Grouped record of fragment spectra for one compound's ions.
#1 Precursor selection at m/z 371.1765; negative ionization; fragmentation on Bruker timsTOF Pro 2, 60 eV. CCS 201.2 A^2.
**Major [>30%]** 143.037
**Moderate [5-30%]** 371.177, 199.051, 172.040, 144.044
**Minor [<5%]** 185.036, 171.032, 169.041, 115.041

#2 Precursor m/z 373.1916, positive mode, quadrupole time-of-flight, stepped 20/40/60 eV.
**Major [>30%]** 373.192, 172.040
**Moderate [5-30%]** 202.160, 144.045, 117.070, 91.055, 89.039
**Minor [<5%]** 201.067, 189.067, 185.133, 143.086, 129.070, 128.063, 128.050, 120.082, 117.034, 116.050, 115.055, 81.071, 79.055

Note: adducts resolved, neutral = 372.1838 from 371.1765 as [M-H]-; 372.1843 from 373.1916 as [M+H]+.
{"formula": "C24H24N2O2", "fragments": "from the [M+H]+ precursor, 202.160 C14H20N+, 172.040 C10H6NO2+, 144.045 C9H6NO+, 117.070 C9H9+, 89.039 C7H5+", "smiles": "c1(C(=O)N2CC(c3ccccc3)C3CCCCC32)c[nH]c(=O)c2ccccc12"}
